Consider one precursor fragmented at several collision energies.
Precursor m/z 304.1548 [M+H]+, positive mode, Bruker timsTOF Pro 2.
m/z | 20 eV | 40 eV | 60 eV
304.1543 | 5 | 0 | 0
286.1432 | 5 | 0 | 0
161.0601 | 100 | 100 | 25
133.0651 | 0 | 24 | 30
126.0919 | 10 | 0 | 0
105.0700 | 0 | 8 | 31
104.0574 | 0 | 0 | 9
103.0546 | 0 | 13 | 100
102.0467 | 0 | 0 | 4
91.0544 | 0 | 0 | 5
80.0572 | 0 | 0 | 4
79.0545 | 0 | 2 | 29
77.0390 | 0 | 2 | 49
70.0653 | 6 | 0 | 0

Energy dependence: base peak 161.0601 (C10H9O2+) at low CE -> 103.0546 (C8H7+) at high CE.
{"formula": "C17H21NO4", "smiles": "C(=O)(O)C(C)CN(C(=O)c1ccc2c(c1)CCOC2)C1CC1"}
